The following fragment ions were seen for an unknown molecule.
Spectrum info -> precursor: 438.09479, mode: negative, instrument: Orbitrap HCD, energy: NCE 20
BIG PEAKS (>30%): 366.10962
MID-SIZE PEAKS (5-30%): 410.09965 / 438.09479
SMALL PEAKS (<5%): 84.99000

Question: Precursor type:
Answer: [M-H]-
Question: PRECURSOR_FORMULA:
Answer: C24H15F3NO4-
Question: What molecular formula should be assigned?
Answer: C24H16F3NO4
Question: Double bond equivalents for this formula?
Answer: 16
Question: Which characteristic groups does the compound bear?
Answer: carboxylic acid, ketone, benzene ring, indole, trifluoromethyl
Question: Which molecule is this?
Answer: Tiplaxtinin
Question: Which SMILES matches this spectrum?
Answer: O=C(O)C(=O)c1cn(Cc2ccccc2)c2ccc(-c3ccc(OC(F)(F)F)cc3)cc12
